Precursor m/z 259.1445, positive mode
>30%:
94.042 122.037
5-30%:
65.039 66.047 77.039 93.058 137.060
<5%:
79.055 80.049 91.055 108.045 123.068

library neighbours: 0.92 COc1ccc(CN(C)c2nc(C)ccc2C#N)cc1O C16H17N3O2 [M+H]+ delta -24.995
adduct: [M+H]+
formula: C15H18N2O2
fragments: 137.060 C8H9O2+; 122.037 C7H6O2+; 94.042 C6H6O+
groups: phenol; methoxy; tertiary amine; benzene ring; pyridine
smiles: COc1ccc(CN(C)Cc2cccnc2)cc1O
name: 2-methoxy-5-({methyl[(pyridin-3-yl)methyl]amino}methyl)phenol
instrument: Bruker timsTOF Pro 2
collision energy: 60 eV
ccs: 161.0
